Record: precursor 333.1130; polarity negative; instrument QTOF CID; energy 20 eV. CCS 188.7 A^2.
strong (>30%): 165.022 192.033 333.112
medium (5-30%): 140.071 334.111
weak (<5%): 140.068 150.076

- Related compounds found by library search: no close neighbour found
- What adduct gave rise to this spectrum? [M-H]-
- What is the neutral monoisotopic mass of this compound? 334.1197
- Formulas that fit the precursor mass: C16H19ClN4O2 (+1.9 ppm), C15H19N4O3P (+2.4 ppm), C15H27O2PS2 (+3.8 ppm); 75 CHNOPSFCl formulas within 10 ppm
- What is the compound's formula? C16H19ClN4O2
- Calculated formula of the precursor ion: C16H18ClN4O2-
- Write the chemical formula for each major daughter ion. 192.033 C9H7ClN3-; 140.071 C7H10NO2-; 140.068 C5H8N4O-
- Identify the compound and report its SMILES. N(C(=O)Nc1cnn(-c2ccccc2Cl)c1)C1CCC(O)CC1
- Name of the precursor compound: 3-[1-(2-chlorophenyl)-1H-pyrazol-4-yl]-1-(4-hydroxycyclohexyl)urea
